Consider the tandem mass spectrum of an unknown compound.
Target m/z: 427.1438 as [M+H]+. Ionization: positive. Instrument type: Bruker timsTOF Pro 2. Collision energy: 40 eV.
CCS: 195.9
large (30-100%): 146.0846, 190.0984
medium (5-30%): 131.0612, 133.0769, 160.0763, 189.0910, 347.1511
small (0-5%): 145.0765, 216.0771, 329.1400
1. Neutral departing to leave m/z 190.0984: C11H11NO3S
2. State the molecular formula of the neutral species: C21H22N4O4S
3. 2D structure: O=S(C)(=O)Cc1nc2ccccc2n1CC(=O)NC1CC(=O)N(c2ccccc2)C1
